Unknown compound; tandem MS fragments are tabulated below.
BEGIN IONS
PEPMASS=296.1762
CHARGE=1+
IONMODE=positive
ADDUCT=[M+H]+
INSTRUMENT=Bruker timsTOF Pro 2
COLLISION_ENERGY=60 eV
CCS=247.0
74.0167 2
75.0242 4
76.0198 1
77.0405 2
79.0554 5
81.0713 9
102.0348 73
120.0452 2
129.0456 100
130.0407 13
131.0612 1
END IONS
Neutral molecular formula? C18H21N3O. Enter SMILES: C12CCCCC1N(C(=O)c1cnc3ccccc3n1)CCC2. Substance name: 2-(decahydroquinoline-1-carbonyl)quinoxaline.
